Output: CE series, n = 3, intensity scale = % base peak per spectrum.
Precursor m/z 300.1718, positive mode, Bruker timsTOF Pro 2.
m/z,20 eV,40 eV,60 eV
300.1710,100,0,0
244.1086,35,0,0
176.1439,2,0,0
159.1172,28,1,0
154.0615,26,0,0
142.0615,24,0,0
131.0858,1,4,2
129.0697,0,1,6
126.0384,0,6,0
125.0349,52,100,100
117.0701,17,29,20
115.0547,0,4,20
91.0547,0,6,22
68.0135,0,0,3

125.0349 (C5H5N2O2+) becomes the base peak at high energy, while 300.1710 (C17H22N3O2+) holds that role at low energy.
1. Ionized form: [M+H]+
2. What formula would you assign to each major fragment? 244.1086 C13H14N3O2+; 159.1172 C12H15+; 154.0615 C6H8N3O2+; 142.0615 C5H8N3O2+; 125.0349 C5H5N2O2+; 117.0701 C9H9+; 115.0547 C9H7+; 91.0547 C7H7+
3. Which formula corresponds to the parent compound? C17H21N3O2
4. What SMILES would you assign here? c1ccccc1C1CN(C(=O)c2cc(O)n(C)n2)C(C)(C)C1
5. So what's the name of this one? 3-(2,2-dimethyl-4-phenylpyrrolidine-1-carbonyl)-1-methyl-1H-pyrazol-5-ol
